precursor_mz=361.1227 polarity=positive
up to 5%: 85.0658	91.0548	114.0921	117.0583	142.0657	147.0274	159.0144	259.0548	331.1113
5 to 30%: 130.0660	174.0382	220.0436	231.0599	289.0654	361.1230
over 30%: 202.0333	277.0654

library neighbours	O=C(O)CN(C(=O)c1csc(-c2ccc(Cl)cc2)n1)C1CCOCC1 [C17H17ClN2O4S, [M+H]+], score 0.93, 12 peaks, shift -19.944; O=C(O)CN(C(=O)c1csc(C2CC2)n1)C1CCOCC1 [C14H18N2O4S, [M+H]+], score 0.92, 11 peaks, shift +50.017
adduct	[M+H]+
candidate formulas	C16H14F2N6O2 (+2.2 ppm), C18H20N2O4S (+2.9 ppm), C21H17ClN4 (+3.5 ppm); 106 CHNOPSFCl formulas within 10 ppm
formula	C18H20N2O4S
fragments	289.0654 C14H13N2O3S+; 277.0654 C13H13N2O3S+; 231.0599 C12H11N2OS+; 202.0333 C11H8NOS+; 174.0382 C10H8NS+
rdbe	10
smiles	Cc1ccc(-c2nc(C(=O)N(CC(=O)O)C3CCOCC3)cs2)cc1
name	2-{1-[2-(4-methylphenyl)-1,3-thiazol-4-yl]-N-(oxan-4-yl)formamido}acetic acid
instrument	Bruker timsTOF Pro 2
collision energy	stepped 20/40/60 eV
ccs	185.7
